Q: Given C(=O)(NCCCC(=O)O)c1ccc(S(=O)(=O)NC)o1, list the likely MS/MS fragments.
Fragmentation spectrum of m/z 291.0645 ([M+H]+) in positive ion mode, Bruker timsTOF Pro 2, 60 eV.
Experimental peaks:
{"masses": [68.0494, 78.0013, 95.0123, 124.0408, 83.0121, 122.0563, 111.0047, 67.0417, 96.0462, 84.0801, 96.0443, 95.0160], "heights": [1000, 593, 239, 119, 55, 53, 50, 42, 41, 40, 37, 37], "label": ["C4H6N+", "CH4NOS+", "C5H3O2+", "C6H6NO2+", "C4H3O2+", "", "", "C4H5N+", "", "", "C5H6NO+", ""]}
